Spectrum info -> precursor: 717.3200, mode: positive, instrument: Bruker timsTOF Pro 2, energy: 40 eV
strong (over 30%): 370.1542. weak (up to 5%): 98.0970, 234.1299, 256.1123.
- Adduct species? [2M+Na]+
- Formula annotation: C18H22FN3O3
- Determine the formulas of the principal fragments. 370.1542 C18H22FN3NaO3+
- Anyone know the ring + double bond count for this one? 9
- Functional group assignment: amide; methoxy; benzene ring; aryl fluoride
- Canonical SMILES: C1CCCCC(c2noc(COC)n2)N1C(=O)Cc1cccc(F)c1
